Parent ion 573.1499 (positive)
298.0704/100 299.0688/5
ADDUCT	[2M+Na]+
NEUTRAL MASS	275.0807
FORMULA	C15H9N5O
FRAGMENTS	298.0704 C15H9N5NaO+
INSTRUMENT	Bruker timsTOF Pro 2
COLLISION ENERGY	20 eV
CCS	222.0
